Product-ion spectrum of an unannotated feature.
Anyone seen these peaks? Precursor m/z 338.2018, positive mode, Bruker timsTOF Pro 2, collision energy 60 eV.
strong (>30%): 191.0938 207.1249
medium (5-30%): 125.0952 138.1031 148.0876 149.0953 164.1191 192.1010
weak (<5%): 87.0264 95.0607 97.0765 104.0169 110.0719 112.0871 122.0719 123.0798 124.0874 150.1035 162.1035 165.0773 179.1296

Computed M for [M+H]+: 338.2018 - 1.0073 = 337.1945
Got 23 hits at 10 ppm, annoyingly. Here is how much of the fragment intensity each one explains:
C16H27N5OS +2.6 ppm, 100%
C18H28ClN3O +7.2 ppm, 98%
C17H28N3O2P +7.7 ppm, 98%
C13H23N9O2 -8.7 ppm, 98%
The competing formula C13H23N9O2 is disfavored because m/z 104.0169, explained by C16H27N5OS as C3H6NOS+, is not a subformula ion of it.
Top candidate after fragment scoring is C16H27N5OS at +2.6 ppm with RDBE 6.
Product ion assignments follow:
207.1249 C10H15N4O+, loss of C6H13NS
192.1010 C9H12N4O+, loss of C7H16NS
191.0938 C9H11N4O+, loss of C7H17NS
164.1191 C9H14N3+, loss of C7H14N2OS
138.1031 C7H12N3+, loss of C9H16N2OS
Cleaved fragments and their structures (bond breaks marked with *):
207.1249 *C(=O)NC1CCc2nc(C(C)C)nn2C1
164.1191 *C1CCc2nc(C(C)C)nn2C1
Match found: C16H27N5OS / CC(C)c1nc2n(n1)CC(NC(=O)N1CCSCCC1C)CC2
